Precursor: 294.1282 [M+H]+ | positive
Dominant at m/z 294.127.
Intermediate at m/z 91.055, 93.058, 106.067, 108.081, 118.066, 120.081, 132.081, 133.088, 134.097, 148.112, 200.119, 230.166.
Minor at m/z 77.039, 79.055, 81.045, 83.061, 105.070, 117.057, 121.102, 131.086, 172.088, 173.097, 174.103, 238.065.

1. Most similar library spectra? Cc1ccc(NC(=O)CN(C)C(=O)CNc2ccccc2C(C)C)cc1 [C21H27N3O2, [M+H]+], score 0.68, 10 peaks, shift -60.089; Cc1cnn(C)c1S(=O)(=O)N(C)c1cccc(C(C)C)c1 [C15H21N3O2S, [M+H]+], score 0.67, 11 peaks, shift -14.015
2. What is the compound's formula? C14H19N3O2S
3. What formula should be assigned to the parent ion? C14H20N3O2S+
4. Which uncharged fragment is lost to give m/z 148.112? C4H6N2O2S
5. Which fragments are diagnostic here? 77.039 = phenyl
6. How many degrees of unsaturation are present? 7
7. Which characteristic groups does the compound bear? aniline nitrogen; sulfonamide; benzene ring; pyrazole
8. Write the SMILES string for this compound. Cn1nccc1S(=O)(=O)Nc1ccc(C(C)(C)C)cc1
9. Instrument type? Bruker timsTOF Pro 2
10. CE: stepped 20/40/60 eV
11. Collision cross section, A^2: 172.2
